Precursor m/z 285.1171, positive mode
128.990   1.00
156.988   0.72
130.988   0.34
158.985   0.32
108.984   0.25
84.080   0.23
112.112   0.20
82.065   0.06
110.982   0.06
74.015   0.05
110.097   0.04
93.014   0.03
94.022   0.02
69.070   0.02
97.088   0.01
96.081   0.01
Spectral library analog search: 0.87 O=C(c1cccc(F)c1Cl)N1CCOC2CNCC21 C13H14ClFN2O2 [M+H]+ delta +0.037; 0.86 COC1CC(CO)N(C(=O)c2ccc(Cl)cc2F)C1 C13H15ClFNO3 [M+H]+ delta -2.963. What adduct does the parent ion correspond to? [M+H]+. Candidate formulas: C15H16N4S (+0.9 ppm), C14H18ClFN2O (+2.3 ppm), C7H20N6O2S2 (+3.2 ppm), C9H18F2N4O2S (-7.1 ppm), C10H22FN2O2PS (-8.9 ppm); 30 CHNOPSFCl formulas within 10 ppm. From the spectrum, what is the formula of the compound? C14H18ClFN2O. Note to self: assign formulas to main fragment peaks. 156.988 C7H3ClFO+, 128.990 C6H3ClF+, 112.112 C7H14N+, 108.984 C6H2Cl+, 84.080 C5H10N+. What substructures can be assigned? amide, tertiary amine, benzene ring, piperidine, aryl fluoride, aryl chloride. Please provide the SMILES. CCN1CCC(NC(=O)c2ccc(F)cc2Cl)CC1. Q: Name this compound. 2-chloro-N-(1-ethylpiperidin-4-yl)-4-fluorobenzamide. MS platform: Bruker timsTOF Pro 2. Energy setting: 60 eV. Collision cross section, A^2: 161.8.
